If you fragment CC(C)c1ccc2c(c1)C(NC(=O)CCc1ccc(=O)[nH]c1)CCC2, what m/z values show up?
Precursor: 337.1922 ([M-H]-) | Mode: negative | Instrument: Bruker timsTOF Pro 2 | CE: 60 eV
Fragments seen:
(120.0452 100) (C7H6NO-)
(122.0602 39) (C7H8NO-)
(133.1035 15) (C10H13-)
(148.0423 11)
(170.0947 8)
Ion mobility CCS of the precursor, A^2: 185.5
